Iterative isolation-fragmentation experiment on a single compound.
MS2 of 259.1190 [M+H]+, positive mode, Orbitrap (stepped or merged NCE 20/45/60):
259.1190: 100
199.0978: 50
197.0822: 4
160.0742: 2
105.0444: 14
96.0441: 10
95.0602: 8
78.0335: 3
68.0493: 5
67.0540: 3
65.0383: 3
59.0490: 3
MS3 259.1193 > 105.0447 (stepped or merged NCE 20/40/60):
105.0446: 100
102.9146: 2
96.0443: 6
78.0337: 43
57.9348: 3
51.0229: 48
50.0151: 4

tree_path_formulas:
C13H15N4O2+ -(C7H10N2O2)-> C6H5N2+
Formula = C13H14N4O2
Smiles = COC(=O)C1CCn2c(nnc2-c2cccnc2)C1
